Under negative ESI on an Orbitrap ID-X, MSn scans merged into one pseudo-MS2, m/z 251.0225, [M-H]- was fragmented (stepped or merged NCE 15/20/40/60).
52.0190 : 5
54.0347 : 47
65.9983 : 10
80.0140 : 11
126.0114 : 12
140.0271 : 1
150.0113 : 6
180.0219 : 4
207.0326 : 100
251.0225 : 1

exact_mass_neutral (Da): 252.0302. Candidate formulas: C10H9N2O4P (-0.9 ppm), C8H13Cl2F3O (+0.9 ppm), C11H9ClN2O3 (-1.6 ppm); 13 CHNOPSFCl formulas within 5 ppm. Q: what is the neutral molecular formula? C11H9ClN2O3. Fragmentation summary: 207.0326 C10H8ClN2O-; 126.0114 C6H5ClN-; 80.0140 C4H2NO-; 65.9983 C3NO-; 54.0347 C3H4N-. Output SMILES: O=C(O)CC1=NN(c2cccc(Cl)c2)C(=O)C1.
